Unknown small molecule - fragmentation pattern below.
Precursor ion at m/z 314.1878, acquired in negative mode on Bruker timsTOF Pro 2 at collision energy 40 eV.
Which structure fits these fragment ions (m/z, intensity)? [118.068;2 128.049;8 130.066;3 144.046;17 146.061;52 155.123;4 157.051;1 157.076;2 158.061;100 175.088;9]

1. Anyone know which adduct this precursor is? [M-H]-
2. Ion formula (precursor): C18H24N3O2-
3. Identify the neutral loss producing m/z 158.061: C8H16N2O
4. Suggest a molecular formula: C18H25N3O2
5. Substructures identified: lactam; urea; benzene ring
6. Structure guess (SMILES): CCCC1(CNC(=O)NCC2CC(=O)Nc3ccccc32)CC1
